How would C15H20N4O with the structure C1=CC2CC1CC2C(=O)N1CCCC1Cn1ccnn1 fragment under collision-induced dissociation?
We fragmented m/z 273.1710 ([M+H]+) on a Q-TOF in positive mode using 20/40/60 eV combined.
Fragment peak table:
77.0387 -> 93, 79.0546 -> 88, 80.0617 -> 98, 84.0808 -> 434, 91.0545 -> 79, 93.0335 -> 61, 93.0700 -> 114, 121.0652 -> 237, 138.0915 -> 213, 150.0919 -> 45, 151.0990 -> 126, 153.1141 -> 90, 164.1074 -> 163, 176.1084 -> 39, 190.1227 -> 91, 204.1387 -> 153, 205.1457 -> 191, 207.1233 -> 58, 245.1647 -> 58, 273.1715 -> 1000
Ion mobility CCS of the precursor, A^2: 157.0
